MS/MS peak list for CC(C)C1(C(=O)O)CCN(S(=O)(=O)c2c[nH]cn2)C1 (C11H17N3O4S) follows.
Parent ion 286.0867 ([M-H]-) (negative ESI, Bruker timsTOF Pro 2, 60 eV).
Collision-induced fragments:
Major at m/z 77.965 [NO2S-], 82.017.
Moderate at m/z 65.014 [C3HN2-], 66.022 [C3H2N2-], 67.029 [C3H3N2-], 129.985 [C3H2N2O2S-], 146.002 [C3H4N3O2S-].
Minor at m/z 96.019.
CCS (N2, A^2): 157.4
